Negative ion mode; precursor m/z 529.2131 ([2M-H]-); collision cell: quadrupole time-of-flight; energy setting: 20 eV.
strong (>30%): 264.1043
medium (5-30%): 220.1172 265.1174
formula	C14H16FNO3
